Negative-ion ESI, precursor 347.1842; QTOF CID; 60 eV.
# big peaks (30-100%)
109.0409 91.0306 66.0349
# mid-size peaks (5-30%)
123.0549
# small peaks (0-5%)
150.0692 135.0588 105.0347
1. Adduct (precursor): [M-H]-
2. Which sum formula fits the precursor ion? C16H23N6O3-
3. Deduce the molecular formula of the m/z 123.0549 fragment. C6H7N2O-
4. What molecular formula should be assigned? C16H24N6O3
5. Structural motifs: methoxy; urea; pyrrolidine; pyrazole
6. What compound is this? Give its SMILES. CCCc1cc(NC(=O)N2CC(OC)CC2c2nc(C)no2)n(C)n1
